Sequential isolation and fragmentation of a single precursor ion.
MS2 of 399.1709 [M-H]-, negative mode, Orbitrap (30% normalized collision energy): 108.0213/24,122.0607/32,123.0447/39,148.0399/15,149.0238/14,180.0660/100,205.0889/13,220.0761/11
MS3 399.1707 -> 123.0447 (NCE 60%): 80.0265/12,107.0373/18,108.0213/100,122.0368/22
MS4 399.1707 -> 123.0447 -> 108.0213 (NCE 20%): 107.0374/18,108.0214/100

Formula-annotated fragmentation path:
C25H23N2O3- -(C18H16N2O)-> C7H7O2- -(CH3)-> C6H4O2-
Best-fit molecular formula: C25H24N2O3
Structure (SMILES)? COc1ccccc1OCC(=O)NCC(c1ccccc1)c1c[nH]c2ccccc12
